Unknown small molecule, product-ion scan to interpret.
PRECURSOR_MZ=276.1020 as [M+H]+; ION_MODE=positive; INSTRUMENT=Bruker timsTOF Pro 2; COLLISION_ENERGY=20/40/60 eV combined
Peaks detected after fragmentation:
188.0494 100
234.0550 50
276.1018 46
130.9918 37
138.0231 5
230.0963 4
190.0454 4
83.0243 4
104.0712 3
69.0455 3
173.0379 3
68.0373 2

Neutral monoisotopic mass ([M+H]+): 276.1020 - 1.0073 = 275.0947 Da
With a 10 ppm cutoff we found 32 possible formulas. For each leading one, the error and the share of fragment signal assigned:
C10H17N3O4S +2.7 ppm, 98%
C9H19ClFNO5 +4.2 ppm, 91%
C8H19FNO6P +4.8 ppm, 92%
C11H10FN7O +6.0 ppm, 79%
C7H15F2N3O6 +6.7 ppm, 92%
C10H17N3O4S was retained as the molecular formula: +2.7 ppm, RDBE 4, best fragment agreement.
Fragment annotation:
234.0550 C7H12N3O4S+, loss of propene (C3H6)
230.0963 C9H16N3O2S+, loss of formic acid (or H2O + CO) (CH2O2)
188.0494 C6H10N3O2S+, loss of C4H8O2
138.0231 C3H8NO3S+, loss of C7H10N2O
130.9918 C3H3N2O2S+, loss of C7H15NO2
104.0712 C4H10NO2+, loss of C6H8N2O2S
Final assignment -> (2S)-2-[N-methyl-1-(propan-2-yl)-1H-pyrazole-4-sulfonamido]propanoic acid, C10H17N3O4S, CC(C(=O)O)N(C)S(=O)(=O)c1cnn(C(C)C)c1
WARNING: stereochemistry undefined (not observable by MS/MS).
